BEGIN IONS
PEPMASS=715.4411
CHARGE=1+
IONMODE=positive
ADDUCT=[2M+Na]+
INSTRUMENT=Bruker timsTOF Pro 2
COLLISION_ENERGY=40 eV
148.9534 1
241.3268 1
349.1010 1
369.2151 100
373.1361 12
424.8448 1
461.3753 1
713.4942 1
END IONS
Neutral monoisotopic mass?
346.2256
Give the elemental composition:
C20H30N2O3
Peak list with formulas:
369.2151 C20H30N2NaO3+
Unsaturation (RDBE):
7
